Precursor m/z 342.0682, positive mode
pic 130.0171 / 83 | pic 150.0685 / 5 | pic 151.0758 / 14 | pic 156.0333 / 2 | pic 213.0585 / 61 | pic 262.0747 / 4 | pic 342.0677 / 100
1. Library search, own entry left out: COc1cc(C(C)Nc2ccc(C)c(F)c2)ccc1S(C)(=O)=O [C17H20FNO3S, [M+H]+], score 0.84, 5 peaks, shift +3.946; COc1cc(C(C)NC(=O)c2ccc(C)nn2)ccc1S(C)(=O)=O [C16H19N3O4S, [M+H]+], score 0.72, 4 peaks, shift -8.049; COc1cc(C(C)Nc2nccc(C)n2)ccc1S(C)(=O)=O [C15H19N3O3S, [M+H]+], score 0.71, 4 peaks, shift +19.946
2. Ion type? [M+H]+
3. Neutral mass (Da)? 341.0601
4. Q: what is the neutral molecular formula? C14H16ClN3O3S
5. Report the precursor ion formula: C14H17ClN3O3S+
6. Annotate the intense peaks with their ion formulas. 262.0747 C13H13ClN3O+; 213.0585 C10H13O3S+; 130.0171 C4H5ClN3+
7. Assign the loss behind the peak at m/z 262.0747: CH4O2S
8. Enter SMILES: COc1cc(C(C)Nc2ncc(Cl)cn2)ccc1S(C)(=O)=O
9. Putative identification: 5-chloro-N-[1-(4-methanesulfonyl-3-methoxyphenyl)ethyl]pyrimidin-2-amine
10. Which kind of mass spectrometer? Bruker timsTOF Pro 2
11. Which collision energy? 20 eV
12. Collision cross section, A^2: 178.1
